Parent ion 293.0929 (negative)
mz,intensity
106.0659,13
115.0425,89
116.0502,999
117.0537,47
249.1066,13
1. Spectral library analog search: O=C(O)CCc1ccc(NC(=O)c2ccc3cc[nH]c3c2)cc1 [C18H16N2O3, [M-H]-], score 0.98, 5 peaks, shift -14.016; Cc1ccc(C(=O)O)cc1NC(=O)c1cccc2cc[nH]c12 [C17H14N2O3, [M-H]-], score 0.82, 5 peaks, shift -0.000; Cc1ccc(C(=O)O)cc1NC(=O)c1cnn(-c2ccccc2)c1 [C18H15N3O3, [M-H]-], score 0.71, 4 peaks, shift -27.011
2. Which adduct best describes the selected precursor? [M-H]-
3. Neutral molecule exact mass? 294.1004
4. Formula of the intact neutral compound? C17H14N2O3
5. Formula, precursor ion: C17H13N2O3-
6. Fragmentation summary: 116.0502 C8H6N-; 115.0425 C8H5N-
7. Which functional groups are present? carboxylic acid, amide, benzene ring, indole
8. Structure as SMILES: Cc1ccc(C(=O)O)cc1NC(=O)c1ccc2cc[nH]c2c1
9. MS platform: Bruker timsTOF Pro 2
10. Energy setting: 40 eV
11. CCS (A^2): 185.6
